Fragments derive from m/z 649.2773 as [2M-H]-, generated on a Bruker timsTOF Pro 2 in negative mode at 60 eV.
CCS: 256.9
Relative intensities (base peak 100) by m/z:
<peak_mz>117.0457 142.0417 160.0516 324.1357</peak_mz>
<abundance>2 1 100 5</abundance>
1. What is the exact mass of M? 325.1426
2. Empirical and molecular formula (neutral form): C18H19N3O3
3. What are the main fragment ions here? 324.1357 C18H18N3O3-; 160.0516 C8H6N3O-
4. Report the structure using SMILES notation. COc1ccc(CCNc2nc3ccccc3c(=O)[nH]2)cc1OC
5. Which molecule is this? 2-{[2-(3,4-dimethoxyphenyl)ethyl]amino}-3,4-dihydroquinazolin-4-one
